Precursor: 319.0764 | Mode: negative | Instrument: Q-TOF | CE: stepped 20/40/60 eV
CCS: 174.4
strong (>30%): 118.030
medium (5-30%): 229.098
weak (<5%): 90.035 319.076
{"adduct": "[M-H]-", "neutral_mass": "320.0831", "candidate_formulas": "C15H16N2O4S (+1.9 ppm), C13H21O5PS (-3.3 ppm), C16H17FN2S2 (+6.1 ppm), C15H17ClN4S (-8.0 ppm); 78 CHNOPSFCl formulas within 10 ppm", "formula": "C15H16N2O4S", "smiles": "CC(Oc1ccccc1C#N)C(=O)NC1(C(=O)O)CCSC1"}
